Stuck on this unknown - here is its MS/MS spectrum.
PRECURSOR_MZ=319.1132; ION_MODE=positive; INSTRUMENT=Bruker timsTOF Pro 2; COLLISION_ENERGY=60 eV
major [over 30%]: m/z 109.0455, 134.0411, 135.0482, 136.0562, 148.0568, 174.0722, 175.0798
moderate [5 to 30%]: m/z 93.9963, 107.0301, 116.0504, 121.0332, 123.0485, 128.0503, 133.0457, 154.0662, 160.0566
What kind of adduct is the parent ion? [M+H]+. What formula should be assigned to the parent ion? C13H20FN2O4S+. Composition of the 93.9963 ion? CH4NO2S+. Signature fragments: 109.0455 = fluorobenzyl. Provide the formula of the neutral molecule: C13H19FN2O4S. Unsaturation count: 5. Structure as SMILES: CNS(=O)(=O)c1ccc(N2CC(OC)CC2CO)c(F)c1.
